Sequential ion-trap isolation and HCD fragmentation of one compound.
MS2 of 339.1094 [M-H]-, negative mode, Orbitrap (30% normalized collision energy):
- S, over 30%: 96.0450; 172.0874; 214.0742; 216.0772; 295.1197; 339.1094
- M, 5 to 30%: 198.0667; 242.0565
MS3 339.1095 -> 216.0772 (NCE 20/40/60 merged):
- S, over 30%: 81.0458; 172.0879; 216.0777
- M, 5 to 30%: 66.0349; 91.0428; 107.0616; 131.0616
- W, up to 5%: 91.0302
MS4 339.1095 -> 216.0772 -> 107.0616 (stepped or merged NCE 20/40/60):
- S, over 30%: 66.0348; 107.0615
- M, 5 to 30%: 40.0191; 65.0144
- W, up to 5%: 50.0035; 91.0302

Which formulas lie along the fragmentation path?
C17H15N4O4- -(C6H5NO2)-> C11H10N3O2-
{"formula": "C17H16N4O4", "smiles": "Cc1noc(C)c1C(=O)Nc1cccc(-n2ncc(C(=O)O)c2C)c1"}
